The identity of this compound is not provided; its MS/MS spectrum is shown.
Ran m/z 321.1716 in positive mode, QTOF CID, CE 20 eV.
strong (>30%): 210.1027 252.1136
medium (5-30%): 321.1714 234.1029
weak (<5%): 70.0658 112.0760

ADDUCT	[M+H]+
FORMULA	C19H20N4O
RDBE	12
SMILES	O=C(CC1CCCN1)Nc1ccccc1-c1nc2ccccc2[nH]1
